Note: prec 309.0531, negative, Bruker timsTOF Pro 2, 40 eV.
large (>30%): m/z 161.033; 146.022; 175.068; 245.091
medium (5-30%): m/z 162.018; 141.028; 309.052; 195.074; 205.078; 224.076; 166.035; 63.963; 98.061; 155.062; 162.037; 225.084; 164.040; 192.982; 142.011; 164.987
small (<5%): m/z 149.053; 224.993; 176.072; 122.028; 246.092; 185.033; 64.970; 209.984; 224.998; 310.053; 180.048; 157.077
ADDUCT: [M-H]-
NEUTRAL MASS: 310.0599
PRECURSOR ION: C11H12F3N2O3S-
FRAGMENTS: 192.982 C6H2F3NOS-; 164.040 C5H10NO3S-; 146.022 C6H3F3N-; 98.061 C5H8NO-; 63.963 O2S-
FORMULA: C11H13F3N2O3S
RDBE: 5
GROUPS: sulfonamide; pyridine; trifluoromethyl
SMILES: O=S(=O)(NC1CCCOC1)c1ccc(C(F)(F)F)nc1
